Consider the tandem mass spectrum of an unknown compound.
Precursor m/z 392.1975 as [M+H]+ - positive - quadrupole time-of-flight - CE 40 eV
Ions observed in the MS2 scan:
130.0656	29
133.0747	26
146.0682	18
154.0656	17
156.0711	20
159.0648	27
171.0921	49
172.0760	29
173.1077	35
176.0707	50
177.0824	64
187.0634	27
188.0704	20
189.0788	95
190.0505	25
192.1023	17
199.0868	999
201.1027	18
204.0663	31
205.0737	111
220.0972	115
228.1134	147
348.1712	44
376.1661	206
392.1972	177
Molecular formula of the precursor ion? C23H26N3O3+
Which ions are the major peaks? 376.1661 C22H22N3O3+; 228.1134 C13H14N3O+; 220.0972 C12H14NO3+; 199.0868 C12H11N2O+; 189.0788 C11H11NO2+
Which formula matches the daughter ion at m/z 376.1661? C22H22N3O3+
Molecular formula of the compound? C23H25N3O3
How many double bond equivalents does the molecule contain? 13
Structure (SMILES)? COc1cc2c(cc1OC)CN(C(=O)c1c(C)nn(-c3ccccc3)c1C)CC2
